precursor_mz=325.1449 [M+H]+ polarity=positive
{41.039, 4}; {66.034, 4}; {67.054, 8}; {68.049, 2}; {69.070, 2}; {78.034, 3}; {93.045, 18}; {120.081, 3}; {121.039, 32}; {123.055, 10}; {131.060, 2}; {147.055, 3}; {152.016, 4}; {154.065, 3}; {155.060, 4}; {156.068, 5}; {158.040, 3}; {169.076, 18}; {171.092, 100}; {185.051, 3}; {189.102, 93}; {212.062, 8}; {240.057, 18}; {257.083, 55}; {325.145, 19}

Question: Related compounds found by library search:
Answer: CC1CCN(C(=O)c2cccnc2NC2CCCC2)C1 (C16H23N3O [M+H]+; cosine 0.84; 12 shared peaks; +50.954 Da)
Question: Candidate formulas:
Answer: C15H23F3O2S (+1.7 ppm), C8H15F3N10O (-1.9 ppm), C14H22F2O6 (-2.5 ppm), C10H18F6N4O (-2.6 ppm), C18H17FN4O (-3.1 ppm); 21 CHNOPSFCl formulas within 5 ppm
Question: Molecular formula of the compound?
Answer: C18H17FN4O
Question: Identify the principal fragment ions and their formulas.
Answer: 257.083 C13H10FN4O+, 240.057 C13H7FN3O+, 93.045 C5H5N2+
Question: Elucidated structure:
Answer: c1ccc(-c2noc(-c3cccnc3NC3CCCC3)n2)cc1F
Question: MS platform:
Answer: Orbitrap ID-X, MSn scans merged into one pseudo-MS2
Question: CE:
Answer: stepped or merged NCE 20/30/40/60
